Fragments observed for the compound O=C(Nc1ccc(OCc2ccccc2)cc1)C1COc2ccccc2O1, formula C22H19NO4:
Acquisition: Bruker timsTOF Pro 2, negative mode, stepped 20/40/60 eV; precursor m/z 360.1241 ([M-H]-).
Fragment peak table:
m/z 78.0344:0.04 (C5H4N-);93.0349:0.08 (C6H5O-);106.0303:0.09 (C6H4NO-);108.0217:0.07 (C6H4O2-);109.0290:0.04 (C6H5O2-);120.0460:0.43 (C7H6NO-);121.0304:0.10 (C7H5O2-);134.0250:0.72 (C7H4NO2-);149.0246:0.05 (C8H5O3-);161.0484:0.03 (C9H7NO2-);269.0701:1.00 (C15H11NO4-);360.1207:0.02
